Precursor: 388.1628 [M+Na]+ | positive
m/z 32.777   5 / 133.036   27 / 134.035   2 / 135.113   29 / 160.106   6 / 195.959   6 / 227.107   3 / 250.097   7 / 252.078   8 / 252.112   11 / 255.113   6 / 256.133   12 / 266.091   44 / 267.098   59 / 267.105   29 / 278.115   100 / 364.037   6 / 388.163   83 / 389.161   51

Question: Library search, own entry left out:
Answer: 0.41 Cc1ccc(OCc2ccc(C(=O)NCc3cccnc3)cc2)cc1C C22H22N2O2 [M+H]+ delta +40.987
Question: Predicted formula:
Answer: C21H23N3O3
Question: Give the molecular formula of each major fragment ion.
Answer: 278.115 C16H17NNaO2+, 256.133 C16H18NO2+, 133.036 C5H6N2NaO+
Question: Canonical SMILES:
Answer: COc1cccc(COc2cccc(NCc3noc(C4CC4)n3)c2C)c1
Question: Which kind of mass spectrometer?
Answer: Bruker timsTOF Pro 2
Question: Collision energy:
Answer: 20 eV
Question: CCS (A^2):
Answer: 186.4
